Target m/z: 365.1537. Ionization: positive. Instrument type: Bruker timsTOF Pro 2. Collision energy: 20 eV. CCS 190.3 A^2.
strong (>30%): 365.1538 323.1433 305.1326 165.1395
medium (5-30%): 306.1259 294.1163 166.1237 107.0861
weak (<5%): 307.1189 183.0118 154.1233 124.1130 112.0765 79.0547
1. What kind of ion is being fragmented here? [M+H]+
2. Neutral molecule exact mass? 364.1457
3. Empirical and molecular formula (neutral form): C18H24N2O4S
4. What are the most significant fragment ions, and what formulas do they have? 323.1433 C16H23N2O3S+, 305.1326 C16H21N2O2S+, 294.1163 C15H20NO3S+, 165.1395 C10H17N2+, 107.0861 C8H11+
5. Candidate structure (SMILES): CC(=O)N1CCCC1C1CCCN1C(=O)c1ccc(S(C)(=O)=O)cc1
6. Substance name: 1-[1'-(4-methanesulfonylbenzoyl)-[2,2'-bipyrrolidin]-1-yl]ethan-1-one
